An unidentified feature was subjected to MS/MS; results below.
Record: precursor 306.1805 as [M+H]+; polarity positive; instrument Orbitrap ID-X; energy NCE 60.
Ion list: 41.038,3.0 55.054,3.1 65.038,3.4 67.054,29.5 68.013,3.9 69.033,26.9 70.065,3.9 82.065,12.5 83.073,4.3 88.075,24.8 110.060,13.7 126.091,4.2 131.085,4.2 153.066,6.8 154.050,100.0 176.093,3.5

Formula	C16H23N3O3
Smiles	O=C(NCC1(N2CCOCC2)CCC1)c1cc(C2CC2)on1
